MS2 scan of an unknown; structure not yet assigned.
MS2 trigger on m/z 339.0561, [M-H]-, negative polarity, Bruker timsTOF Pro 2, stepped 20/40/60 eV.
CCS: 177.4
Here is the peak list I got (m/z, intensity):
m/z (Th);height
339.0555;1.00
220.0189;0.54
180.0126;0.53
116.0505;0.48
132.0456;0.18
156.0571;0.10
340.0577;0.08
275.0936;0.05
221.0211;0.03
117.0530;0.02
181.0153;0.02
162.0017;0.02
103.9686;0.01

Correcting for [M-H]-, the parent compound comes out at 339.0561 + 1.0073 = 340.0634 Da.
Within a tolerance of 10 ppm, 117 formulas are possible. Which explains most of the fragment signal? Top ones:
C8H14ClFN8O2S +0.2 ppm, 95%
C16H12N4O3S +1.1 ppm, 96%
C13H13FN4O4S -2.3 ppm, 96%
C12H16F3N2O2PS +3.4 ppm, 96%
Tied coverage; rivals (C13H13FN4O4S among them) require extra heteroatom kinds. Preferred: C16H12N4O3S, +1.1 ppm, RDBE 13.
Given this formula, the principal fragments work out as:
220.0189 C9H6N3O2S-, loss of C7H5NO
180.0126 C8H6NO2S-, loss of C8H5N3O
116.0505 C8H6N-, loss of C8H5N3O3S
Possible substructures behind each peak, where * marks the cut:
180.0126 *S(=O)(=O)c1ccc(C#N)cc1C
116.0505 *c1ccc(C#N)cc1C
So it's Cc1cc(C#N)ccc1S(=O)(=O)Nc1nnc(-c2ccccc2)o1, which fits C16H12N4O3S.
